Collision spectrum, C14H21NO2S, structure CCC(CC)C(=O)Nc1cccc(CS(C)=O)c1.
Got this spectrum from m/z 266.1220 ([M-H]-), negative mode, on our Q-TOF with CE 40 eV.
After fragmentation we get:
203.132: 77 "C13H17NO-"; 132.045: 100 "C8H6NO-"; 105.059: 33 "C7H7N-"
CCS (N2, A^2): 167.9
